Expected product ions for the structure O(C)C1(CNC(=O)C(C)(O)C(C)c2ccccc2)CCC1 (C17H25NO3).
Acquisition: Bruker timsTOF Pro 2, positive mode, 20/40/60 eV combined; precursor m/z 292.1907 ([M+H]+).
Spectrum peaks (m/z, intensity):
67.0552 6 C5H7+
82.0661 4 C5H8N+
84.0818 46 C5H10N+
91.0548 39 C7H7+
105.0705 6 C8H9+
131.0863 12 C10H11+
133.1019 22 C10H13+
149.0969 26 C10H13O+
242.1543 11 C16H20NO+
260.1652 100 C16H22NO2+
292.1912 5 C17H26NO3+
